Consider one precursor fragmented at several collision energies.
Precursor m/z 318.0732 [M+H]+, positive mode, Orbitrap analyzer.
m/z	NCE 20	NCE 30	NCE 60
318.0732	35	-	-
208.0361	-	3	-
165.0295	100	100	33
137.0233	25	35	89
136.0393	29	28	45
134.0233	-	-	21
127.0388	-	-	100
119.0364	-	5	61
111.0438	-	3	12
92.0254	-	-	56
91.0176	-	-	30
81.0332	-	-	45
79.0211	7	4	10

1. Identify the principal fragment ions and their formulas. 165.0295 C7H5N2O3+; 137.0233 C7H5O3+; 136.0393 C7H6NO2+; 134.0233 C7H4NO2+; 119.0364 C7H5NO+; 111.0438 C6H7O2+; 91.0176 C6H3O+; 81.0332 C5H5O+
2. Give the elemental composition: C14H11N3O6
3. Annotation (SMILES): O=C(NN=Cc1ccc(O)c([N+](=O)[O-])c1)c1cc(O)cc(O)c1
4. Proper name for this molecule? Neuraminidase-IN-1
